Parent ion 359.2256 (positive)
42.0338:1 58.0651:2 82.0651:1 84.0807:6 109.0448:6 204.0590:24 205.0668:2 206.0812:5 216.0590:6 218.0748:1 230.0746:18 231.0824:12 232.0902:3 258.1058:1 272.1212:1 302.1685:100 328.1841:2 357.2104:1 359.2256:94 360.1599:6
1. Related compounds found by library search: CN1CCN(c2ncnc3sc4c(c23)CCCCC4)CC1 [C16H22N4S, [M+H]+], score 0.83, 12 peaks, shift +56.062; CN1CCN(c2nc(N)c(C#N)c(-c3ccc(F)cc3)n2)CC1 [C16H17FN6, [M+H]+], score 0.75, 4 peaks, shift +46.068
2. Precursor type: [M+H]+
3. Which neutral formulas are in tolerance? C19H32ClFN2O (-1.1 ppm), C19H34O4S (+1.5 ppm), C20H30N4S (-2.2 ppm); 16 CHNOPSFCl formulas within 5 ppm
4. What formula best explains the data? C20H30N4S
5. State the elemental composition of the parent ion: C20H31N4S+
6. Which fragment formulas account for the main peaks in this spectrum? 302.1685 C17H24N3S+; 231.0824 C12H13N3S+; 230.0746 C12H12N3S+; 204.0590 C10H10N3S+; 84.0807 C5H10N+
7. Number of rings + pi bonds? 8
8. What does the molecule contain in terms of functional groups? tertiary amine; piperazine; thiophene; pyrimidine
9. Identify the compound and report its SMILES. CCC(C)(C)C1CCc2sc3ncnc(N4CCN(C)CC4)c3c2C1
10. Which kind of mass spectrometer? Orbitrap ID-X
11. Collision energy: stepped or merged NCE 20/45/60
